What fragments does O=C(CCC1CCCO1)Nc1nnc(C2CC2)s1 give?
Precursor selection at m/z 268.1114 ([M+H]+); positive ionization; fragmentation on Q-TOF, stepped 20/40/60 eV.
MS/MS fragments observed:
75.0012 -> I=11
79.0541 -> I=10
81.0335 -> I=5
81.0699 -> I=17
85.0284 -> I=34
100.0215 -> I=6
109.0649 -> I=5
125.0170 -> I=5
127.0758 -> I=96
142.0439 -> I=100
268.1119 -> I=24
CCS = 159.2
